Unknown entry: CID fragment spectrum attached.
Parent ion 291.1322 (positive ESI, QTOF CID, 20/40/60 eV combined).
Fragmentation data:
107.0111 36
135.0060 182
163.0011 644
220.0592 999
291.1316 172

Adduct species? [M+H]+. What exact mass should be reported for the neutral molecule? 290.1242. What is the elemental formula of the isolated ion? C13H18F3N2O2+. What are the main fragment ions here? 220.0592 C9H9F3NO2+; 163.0011 C6H2F3O2+; 135.0060 C5H2F3O+. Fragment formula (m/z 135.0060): C5H2F3O+. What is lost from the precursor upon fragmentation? C4H9N (pyrrolidine) to 220.0592. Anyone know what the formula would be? C13H17F3N2O2. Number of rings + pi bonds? 5. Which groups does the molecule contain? amide; tertiary amine; pyrrolidine; furan; trifluoromethyl. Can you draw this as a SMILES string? CN(CCN1CCCC1)C(=O)c1ccoc1C(F)(F)F.
